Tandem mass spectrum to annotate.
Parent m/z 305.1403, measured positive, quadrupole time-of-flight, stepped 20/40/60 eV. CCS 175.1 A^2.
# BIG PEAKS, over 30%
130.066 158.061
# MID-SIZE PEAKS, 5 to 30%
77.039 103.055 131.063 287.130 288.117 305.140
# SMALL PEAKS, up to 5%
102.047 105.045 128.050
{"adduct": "[M+H]+", "neutral_losses": "H3N (ammonia) to 288.117, H2O (water) to 287.130", "formula": "C18H16N4O", "smiles": "Cn1ccc2c(C(=O)NCc3cn4ccccc4n3)cccc21"}
